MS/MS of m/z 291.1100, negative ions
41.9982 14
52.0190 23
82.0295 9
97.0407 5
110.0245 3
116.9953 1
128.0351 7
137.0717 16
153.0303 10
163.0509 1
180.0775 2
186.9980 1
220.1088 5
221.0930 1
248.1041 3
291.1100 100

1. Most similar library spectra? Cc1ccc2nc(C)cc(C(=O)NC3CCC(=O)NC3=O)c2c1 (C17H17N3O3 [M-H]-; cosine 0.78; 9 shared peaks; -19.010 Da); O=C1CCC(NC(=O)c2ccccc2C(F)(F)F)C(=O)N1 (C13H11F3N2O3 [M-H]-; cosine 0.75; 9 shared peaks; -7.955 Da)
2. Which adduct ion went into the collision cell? [M-H]-
3. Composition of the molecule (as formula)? C13H16N4O4
4. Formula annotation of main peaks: 248.1041 C12H14N3O3-; 220.1088 C11H14N3O2-; 153.0303 C6H5N2O3-; 137.0717 C7H9N2O-; 97.0407 C4H5N2O-; 82.0295 C4H4NO-; 52.0190 C3H2N-; 41.9982 CNO-
5. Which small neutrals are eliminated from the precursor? CHNO (isocyanic acid) to 248.1041
6. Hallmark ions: 41.9982 = cyanate
7. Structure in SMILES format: CCCn1nc(C(=O)NC2CCC(=O)NC2=O)ccc1=O
8. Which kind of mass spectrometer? Orbitrap ID-X, MSn scans merged into one pseudo-MS2
9. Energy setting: NCE 20/30/40/60 merged
